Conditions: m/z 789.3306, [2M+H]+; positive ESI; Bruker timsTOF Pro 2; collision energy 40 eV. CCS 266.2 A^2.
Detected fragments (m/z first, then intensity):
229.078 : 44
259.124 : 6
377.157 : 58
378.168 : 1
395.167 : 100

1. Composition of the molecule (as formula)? C22H20F2N4O
2. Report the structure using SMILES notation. O=C(Nc1c(F)cccc1NC1CC1)c1nn(-c2ccccc2F)c2c1CCC2
